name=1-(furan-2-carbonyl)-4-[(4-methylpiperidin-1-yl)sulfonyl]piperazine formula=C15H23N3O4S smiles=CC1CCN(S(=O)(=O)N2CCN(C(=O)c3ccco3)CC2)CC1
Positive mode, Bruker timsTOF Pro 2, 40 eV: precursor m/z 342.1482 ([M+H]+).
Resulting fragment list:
x <- c(68.0499, 83.0606, 84.0683, 95.0134, 98.0970, 112.0401, 126.0920, 179.0819, 194.1178)
RelativeIntensity <- c(63, 65, 77, 1000, 227, 33, 25, 70, 49)
assignment <- c("C4H6N+", "C4H7N2+", "C4H8N2+", "C5H3O2+", "C6H12N+", "C5H6NO2+", "C7H12NO+", "C9H11N2O2+", NA)
CCS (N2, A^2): 176.7
